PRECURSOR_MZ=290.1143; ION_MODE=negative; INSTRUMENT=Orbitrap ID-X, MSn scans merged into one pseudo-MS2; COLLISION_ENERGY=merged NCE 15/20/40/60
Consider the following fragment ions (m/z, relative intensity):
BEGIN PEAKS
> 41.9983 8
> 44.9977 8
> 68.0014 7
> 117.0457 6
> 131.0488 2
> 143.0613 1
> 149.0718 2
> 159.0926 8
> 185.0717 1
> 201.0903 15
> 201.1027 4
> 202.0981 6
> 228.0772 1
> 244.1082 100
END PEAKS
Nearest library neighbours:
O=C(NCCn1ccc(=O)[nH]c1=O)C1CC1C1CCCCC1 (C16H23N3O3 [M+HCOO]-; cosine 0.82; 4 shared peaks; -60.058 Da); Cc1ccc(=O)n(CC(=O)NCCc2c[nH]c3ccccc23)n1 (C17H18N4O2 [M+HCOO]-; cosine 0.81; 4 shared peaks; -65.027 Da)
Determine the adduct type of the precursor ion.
[M+HCOO]-
Mass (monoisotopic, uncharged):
245.1164
Formulas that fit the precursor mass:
C10H19ClF3N (+1.2 ppm), C13H15N3O2 (-1.3 ppm), C8H15F4N3O (+4.0 ppm); 5 CHNOPSFCl formulas within 5 ppm
State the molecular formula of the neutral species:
C13H15N3O2
Exercise: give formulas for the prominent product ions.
244.1082 C13H14N3O2-; 201.0903 C11H11N3O-; 41.9983 CNO-
Ring/double-bond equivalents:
8
Molecule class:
Anilides
What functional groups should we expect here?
amide, lactam, benzene ring
SMILES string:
CC(=O)Nc1ccc(C2=NNC(=O)CC2C)cc1
